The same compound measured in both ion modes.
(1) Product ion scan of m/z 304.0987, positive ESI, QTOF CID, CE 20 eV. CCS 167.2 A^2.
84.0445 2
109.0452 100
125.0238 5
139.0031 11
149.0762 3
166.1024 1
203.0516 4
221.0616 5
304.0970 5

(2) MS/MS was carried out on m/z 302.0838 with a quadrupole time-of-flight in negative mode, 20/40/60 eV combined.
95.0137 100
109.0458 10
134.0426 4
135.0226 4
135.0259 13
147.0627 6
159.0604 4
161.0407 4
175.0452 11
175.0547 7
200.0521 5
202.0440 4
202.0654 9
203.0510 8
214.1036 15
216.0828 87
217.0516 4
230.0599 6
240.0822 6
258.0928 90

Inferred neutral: 303.0914 from 304.0987 as [M+H]+, 303.0911 from 302.0838 as [M-H]-
1. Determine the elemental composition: C16H14FNO4
2. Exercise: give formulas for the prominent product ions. from the [M-H]- precursor, 258.0928 C15H13FNO2-; 216.0828 C13H11FNO-; 214.1036 C14H13FN-; 135.0259 C8H4FO-; 95.0137 C5H3O2-
3. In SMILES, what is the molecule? Fc1cccc(CN(C(=O)c2ccc(C(=O)O)o2)C2CC2)c1
